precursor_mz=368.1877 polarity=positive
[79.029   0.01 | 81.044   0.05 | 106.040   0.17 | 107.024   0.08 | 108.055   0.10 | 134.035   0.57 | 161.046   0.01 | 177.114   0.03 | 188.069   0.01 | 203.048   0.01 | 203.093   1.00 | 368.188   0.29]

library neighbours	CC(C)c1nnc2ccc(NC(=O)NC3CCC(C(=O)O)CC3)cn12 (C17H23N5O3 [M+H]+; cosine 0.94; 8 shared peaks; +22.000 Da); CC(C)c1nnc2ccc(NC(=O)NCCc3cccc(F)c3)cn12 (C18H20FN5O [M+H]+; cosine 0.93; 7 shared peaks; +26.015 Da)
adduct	[M+H]+
candidate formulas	C20H22FN5O (-1.1 ppm), C14H30ClN5O2S (-1.2 ppm), C15H22F5N5 (+2.4 ppm), C11H25N7O7 (-3.1 ppm); 23 CHNOPSFCl formulas within 5 ppm
formula	C20H22FN5O
fragments	203.093 C10H11N4O+, 81.044 C4H5N2+
smiles	O=C(Nc1ccc2nnc(C(C)C)n2c1)NC1CC(c2cccc(F)c2)C1
instrument	Orbitrap ID-X
collision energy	stepped or merged NCE 20/30/45/60
